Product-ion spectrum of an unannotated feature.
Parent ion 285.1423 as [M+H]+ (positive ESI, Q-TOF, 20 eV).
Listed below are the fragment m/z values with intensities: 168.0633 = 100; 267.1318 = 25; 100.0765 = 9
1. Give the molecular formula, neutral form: C11H19F3N2O3
2. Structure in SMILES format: CC(C)(O)CNC(=O)C1COCCN1CC(F)(F)F
